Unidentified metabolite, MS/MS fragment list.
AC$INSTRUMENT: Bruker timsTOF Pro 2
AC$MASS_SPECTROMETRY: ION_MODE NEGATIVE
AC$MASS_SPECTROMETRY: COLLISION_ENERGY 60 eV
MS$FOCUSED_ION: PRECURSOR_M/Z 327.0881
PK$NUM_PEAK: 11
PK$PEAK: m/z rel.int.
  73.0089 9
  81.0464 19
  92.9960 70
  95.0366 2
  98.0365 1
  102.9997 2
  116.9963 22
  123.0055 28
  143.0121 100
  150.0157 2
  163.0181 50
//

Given [M-H]-, one obtains M = 327.0881 + 1.0073 = 328.0954 Da.
Mass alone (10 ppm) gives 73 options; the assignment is C14H12F4N4O, error +2.0 ppm, RDBE 9.
Here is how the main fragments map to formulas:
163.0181 C7H3F4-, loss of C7H8N4O
123.0055 C7HF2-, loss of C7H10F2N4O
73.0089 C6H-, loss of C8H10F4N4O
Structure: FC(F)(F)c1cc(C(=O)NCc2nncn2C2CC2)ccc1F (C14H12F4N4O).
